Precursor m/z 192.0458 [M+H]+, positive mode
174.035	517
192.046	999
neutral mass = 191.0383
formula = C10H6FNO2
smiles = O=C(O)c1cc(F)cc2cccnc12
instrument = Orbitrap ID-X
collision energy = NCE 20
